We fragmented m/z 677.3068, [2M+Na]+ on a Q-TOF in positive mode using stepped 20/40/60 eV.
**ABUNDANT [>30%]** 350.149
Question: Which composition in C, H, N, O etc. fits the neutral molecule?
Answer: C18H21N3O3
